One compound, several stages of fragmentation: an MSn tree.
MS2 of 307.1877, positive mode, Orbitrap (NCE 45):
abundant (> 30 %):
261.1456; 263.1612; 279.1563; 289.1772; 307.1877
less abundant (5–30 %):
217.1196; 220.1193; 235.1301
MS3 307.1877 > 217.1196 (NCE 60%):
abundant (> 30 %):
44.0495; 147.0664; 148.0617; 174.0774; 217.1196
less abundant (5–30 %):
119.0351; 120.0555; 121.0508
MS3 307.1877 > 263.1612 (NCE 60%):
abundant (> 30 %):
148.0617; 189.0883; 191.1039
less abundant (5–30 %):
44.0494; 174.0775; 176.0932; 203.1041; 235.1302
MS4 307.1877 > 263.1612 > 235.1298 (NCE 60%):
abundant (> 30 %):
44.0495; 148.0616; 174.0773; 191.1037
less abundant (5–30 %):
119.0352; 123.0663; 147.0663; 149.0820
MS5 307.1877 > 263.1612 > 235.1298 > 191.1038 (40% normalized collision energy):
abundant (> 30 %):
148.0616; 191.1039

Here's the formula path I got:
C14H23N6O2+ -(C4H10O2)-> C10H13N6+
C14H23N6O2+ -(C2H4O)-> C12H19N6O+ -(C2H4)-> C10H15N6O+ -(C2H4O)-> C8H11N6+
Identify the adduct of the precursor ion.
[M+H]+
Formula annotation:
C14H22N6O2
What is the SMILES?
CCN(CCO)c1nc(N2CCOCC2)c2cnn(C)c2n1
